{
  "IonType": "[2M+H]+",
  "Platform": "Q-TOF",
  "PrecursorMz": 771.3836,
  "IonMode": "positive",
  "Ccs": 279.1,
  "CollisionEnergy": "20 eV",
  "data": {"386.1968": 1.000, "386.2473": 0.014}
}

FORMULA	C22H27NO5
